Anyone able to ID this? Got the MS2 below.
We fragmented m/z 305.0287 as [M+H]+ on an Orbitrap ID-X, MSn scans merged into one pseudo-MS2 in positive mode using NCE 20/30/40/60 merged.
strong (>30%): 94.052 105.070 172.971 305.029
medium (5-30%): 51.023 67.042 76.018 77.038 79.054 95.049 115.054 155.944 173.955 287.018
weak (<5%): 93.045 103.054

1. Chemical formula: C14H13BrN2O
2. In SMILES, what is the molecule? Cc1ccccc1CC(=O)Nc1ccc(Br)cn1
